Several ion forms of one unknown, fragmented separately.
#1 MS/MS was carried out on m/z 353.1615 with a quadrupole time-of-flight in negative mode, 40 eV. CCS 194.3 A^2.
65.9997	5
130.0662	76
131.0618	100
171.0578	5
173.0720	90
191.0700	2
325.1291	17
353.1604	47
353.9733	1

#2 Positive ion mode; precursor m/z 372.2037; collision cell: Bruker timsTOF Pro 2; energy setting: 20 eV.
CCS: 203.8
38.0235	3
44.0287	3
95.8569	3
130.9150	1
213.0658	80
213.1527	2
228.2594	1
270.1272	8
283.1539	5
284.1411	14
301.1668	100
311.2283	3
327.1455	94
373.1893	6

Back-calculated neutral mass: 354.1688 from 353.1615 as [M-H]-, 354.1699 from 372.2037 as [M+NH4]+.
FORMULA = C19H22N4O3
FRAGMENTS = from the [M-H]- precursor, 325.1291 C17H17N4O3-, 173.0720 C10H9N2O-, 171.0578 C10H7N2O-, 131.0618 C8H7N2-, 65.9997 C3NO-
SMILES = Cc1ccc(-n2[nH]c(C(=O)NC3CCC(=O)NC34CCC4)cc2=O)cc1
NAME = 1-(4-methylphenyl)-5-oxo-N-{6-oxo-5-azaspiro[3.5]nonan-9-yl}-2,5-dihydro-1H-pyrazole-3-carboxamide
